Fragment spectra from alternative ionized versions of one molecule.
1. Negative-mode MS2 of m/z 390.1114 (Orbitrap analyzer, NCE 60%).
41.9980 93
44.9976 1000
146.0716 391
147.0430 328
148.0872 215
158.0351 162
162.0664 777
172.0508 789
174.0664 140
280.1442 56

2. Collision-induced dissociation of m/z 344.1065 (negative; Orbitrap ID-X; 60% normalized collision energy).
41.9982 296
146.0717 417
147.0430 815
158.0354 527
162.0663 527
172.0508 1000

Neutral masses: 345.1132 from 390.1114 as [M+HCOO]-, 345.1138 from 344.1065 as [M-H]-.
Question: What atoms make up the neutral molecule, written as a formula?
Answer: C17H19N3O3S
Question: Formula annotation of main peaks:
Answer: from the [M+HCOO]- precursor, 280.1442 C17H18N3O-, 174.0664 C9H8N3O-, 148.0872 C8H10N3-, 146.0716 C8H8N3-, 41.9980 CNO-
Question: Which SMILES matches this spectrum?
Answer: CC(C(=O)Nc1ccc2c(c1)N(C)S(=O)(=O)N2C)c1ccccc1
